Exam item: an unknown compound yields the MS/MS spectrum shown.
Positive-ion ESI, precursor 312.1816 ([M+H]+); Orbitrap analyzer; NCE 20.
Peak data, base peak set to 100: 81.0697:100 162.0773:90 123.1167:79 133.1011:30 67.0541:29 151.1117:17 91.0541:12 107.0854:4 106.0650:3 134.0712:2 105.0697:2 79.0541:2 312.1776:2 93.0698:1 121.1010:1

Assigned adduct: [M+H]+. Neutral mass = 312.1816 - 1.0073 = 311.1743 Da.
Neutral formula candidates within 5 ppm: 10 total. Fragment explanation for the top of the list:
C17H21N5O -0.9 ppm, 100%
C16H25NO5 +3.4 ppm, 75%
C14H22FN5O2 -4.6 ppm, 100%
Result: C17H21N5O (-0.9 ppm, RDBE 10). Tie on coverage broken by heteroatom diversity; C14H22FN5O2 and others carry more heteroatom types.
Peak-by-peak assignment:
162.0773 C7H8N5+, loss of C10H14O
133.1011 C10H13+, loss of C7H9N5O
123.1167 C9H15+, loss of C8H7N5O
81.0697 C6H9+, loss of C11H13N5O
67.0541 C5H7+, loss of C12H15N5O
Parts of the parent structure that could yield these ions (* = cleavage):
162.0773 *Nc1ccccc1-c1nn[nH]n1
123.1167 *C1CCC(C2CC2)CC1
Candidate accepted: O=C(Nc1ccccc1-c1nn[nH]n1)C1CCC(C2CC2)CC1, C17H21N5O.
